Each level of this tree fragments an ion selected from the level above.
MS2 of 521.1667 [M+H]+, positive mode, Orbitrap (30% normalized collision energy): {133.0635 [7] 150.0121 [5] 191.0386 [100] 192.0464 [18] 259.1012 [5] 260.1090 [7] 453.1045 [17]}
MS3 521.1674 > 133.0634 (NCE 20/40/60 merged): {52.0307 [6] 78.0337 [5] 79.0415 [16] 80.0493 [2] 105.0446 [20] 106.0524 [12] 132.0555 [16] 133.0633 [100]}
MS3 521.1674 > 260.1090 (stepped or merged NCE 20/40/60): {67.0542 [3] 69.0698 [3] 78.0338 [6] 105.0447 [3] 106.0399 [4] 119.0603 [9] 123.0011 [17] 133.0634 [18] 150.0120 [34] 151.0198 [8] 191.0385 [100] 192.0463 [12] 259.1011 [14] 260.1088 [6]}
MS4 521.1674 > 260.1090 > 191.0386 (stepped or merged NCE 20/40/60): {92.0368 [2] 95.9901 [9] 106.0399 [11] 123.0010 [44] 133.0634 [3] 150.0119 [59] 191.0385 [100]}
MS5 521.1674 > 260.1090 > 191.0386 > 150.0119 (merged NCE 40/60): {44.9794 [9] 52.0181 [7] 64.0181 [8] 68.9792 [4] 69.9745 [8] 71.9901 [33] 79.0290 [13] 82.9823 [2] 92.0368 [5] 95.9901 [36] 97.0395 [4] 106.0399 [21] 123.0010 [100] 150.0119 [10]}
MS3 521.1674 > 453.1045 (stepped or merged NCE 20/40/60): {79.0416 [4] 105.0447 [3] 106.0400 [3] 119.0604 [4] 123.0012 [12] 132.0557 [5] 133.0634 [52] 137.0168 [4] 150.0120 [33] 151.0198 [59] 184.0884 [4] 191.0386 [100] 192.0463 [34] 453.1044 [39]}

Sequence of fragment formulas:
C27H29N4O3S2+ -(C5H8)-> C22H21N4O3S2+
- Anyone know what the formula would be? C27H28N4O3S2
- Candidate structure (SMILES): Cc1cc(OCc2nnc(SC3CCCC3)n2-c2cccnc2)ccc1-c1ccc(S(C)(=O)=O)cc1
